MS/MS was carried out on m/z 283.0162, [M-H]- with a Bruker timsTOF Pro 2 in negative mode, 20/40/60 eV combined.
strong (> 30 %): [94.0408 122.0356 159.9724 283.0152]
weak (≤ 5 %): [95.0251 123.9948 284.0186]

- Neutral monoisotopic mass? 284.0232
- Formula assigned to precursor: C11H9Cl2N4O-
- Note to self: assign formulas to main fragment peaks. 159.9724 C6H4Cl2N-; 122.0356 C5H4N3O-; 94.0408 C4H4N3-
- Ion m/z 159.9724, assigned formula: C6H4Cl2N-
- The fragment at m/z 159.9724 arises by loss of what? C5H5N3O
- Formula: C11H10Cl2N4O
- double_bond_equivalents: 8
- Substructures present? amide; benzene ring; aryl chloride
- Propose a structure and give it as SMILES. c1(Cl)ccc(NC(=O)CCc2nnc[nH]2)cc1Cl
